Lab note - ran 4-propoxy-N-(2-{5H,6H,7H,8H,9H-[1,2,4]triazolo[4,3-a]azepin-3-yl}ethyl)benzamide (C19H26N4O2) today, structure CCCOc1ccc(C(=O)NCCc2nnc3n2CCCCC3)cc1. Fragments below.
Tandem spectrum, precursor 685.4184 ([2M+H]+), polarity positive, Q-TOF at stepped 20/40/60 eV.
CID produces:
121.0289(2)
163.0759(13)
164.1186(17)
325.2019(3)
343.2129(100)
